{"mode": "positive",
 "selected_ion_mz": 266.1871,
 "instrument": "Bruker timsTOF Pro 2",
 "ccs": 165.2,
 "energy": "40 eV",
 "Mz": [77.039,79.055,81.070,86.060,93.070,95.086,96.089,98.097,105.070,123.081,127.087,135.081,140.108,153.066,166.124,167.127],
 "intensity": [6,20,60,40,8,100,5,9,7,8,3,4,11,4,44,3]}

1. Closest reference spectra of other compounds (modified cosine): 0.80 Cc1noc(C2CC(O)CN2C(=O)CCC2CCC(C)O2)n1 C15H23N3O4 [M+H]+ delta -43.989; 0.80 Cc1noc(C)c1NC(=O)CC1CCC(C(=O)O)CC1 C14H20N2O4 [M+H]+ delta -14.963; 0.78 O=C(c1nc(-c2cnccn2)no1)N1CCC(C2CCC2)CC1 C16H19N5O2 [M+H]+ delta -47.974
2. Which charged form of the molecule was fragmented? [M+H]+
3. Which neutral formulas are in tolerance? C7H23N9S (+0.4 ppm), C11H24FN3O3 (-1.3 ppm), C14H23N3O2 (+3.0 ppm), C12H28NO3P (-3.2 ppm), C9H24ClN7 (+6.2 ppm); 8 CHNOPSFCl formulas within 10 ppm
4. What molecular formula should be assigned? C14H23N3O2
5. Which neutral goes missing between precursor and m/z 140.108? C6H10N2O
6. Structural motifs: amide, primary amine
7. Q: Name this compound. rac-2-[(1R,2R)-2-aminocyclohexyl]-N-(3,5-dimethyl-1,2-oxazol-4-yl)-N-methylacetamide
8. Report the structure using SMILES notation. Cc1noc(C)c1N(C)C(=O)CC1CCCCC1N
